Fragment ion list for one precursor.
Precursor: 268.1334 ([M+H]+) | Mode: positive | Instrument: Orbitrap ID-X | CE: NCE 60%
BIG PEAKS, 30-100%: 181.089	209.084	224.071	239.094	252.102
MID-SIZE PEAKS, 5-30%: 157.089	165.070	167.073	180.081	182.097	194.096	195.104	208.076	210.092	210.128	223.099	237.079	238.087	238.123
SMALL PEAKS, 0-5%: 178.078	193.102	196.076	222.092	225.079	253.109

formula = C17H17NO2
smiles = CCc1cccc2c1N(C)Cc1cc3c(cc1-2)OCO3
name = HLY78
